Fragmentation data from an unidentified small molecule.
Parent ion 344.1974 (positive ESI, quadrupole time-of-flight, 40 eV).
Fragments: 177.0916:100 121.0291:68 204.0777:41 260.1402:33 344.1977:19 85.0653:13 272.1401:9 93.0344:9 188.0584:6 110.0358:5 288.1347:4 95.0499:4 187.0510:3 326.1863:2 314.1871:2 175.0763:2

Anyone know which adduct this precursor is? [M+H]+
The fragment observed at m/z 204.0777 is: C10H10N3O2+
Identify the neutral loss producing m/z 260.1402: C5H8O
Assigned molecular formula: C19H25N3O3
Molecular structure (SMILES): CC(C)COc1cccc(C(=O)Nc2cnn(CC3CCCO3)c2)c1
Name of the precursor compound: 3-(2-methylpropoxy)-N-{1-[(oxolan-2-yl)methyl]-1H-pyrazol-4-yl}benzamide
